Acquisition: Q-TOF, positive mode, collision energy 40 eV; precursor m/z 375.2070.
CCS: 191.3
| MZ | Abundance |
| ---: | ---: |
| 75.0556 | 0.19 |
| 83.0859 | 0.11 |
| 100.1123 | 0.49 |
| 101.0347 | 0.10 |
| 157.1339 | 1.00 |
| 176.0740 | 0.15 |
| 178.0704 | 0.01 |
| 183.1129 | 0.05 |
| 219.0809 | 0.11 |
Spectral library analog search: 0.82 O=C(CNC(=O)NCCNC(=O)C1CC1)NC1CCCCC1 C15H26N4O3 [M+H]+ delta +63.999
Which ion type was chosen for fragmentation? [M+H]+
What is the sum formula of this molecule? C16H30N4O4S
What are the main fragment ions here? 176.0740 C7H14NO2S+; 157.1339 C8H17N2O+; 100.1123 C6H14N+; 83.0859 C6H11+; 75.0556 C2H7N2O+
Total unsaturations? 4
Q: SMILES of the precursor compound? CS(=O)(=O)N1CCC(CNC(=O)NCC(=O)NC2CCCCC2)CC1
